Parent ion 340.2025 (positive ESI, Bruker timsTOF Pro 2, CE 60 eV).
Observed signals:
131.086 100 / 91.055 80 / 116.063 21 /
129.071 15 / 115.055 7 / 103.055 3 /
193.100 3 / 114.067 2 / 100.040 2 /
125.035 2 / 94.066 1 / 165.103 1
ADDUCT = [M+H]+
NEUTRAL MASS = 339.1947
PRECURSOR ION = C20H26N3O2+
FRAGMENTS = 131.086 C10H11+, 129.071 C10H9+, 116.063 C9H8+, 115.055 C9H7+, 91.055 C7H7+
DIAGNOSTIC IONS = 91.055 = benzyl/tropylium
FORMULA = C20H25N3O2
RDBE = 10
GROUPS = amide; benzene ring
SMILES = O=C(CCc1nnc(C2CCCC2)o1)NC1CCCc2ccccc21
NAME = 3-(5-cyclopentyl-1,3,4-oxadiazol-2-yl)-N-[(1R)-1,2,3,4-tetrahydronaphthalen-1-yl]propanamide
